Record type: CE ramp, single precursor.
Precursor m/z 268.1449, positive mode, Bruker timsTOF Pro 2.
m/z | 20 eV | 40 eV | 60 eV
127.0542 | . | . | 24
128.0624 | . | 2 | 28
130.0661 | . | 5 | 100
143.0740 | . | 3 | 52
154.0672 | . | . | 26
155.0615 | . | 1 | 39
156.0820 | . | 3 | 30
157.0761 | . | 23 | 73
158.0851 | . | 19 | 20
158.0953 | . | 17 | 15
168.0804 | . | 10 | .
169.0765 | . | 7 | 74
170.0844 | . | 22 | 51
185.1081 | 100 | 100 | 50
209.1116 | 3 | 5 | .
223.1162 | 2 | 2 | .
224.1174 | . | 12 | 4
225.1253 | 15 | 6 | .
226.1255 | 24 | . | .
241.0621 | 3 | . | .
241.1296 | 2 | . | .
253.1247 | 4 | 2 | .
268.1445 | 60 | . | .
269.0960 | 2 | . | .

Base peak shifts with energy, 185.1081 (C12H13N2+) first, then 130.0661 (C9H8N+) at the top of the ramp.
Question: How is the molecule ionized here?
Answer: [M+H-H2O]+
Question: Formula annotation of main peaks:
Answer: 224.1174 C14H14N3+; 185.1081 C12H13N2+; 170.0844 C11H10N2+; 169.0765 C11H9N2+; 158.0953 C11H12N+; 158.0851 C10H10N2+; 157.0761 C10H9N2+; 156.0820 C11H10N+
Question: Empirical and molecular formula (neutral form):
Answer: C16H19N3O2
Question: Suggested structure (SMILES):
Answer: Cc1cc(NC(=O)CNc2cccc3c2CCCC3)no1
Question: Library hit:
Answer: N-(5-methyl-1,2-oxazol-3-yl)-2-[(5,6,7,8-tetrahydronaphthalen-1-yl)amino]acetamide
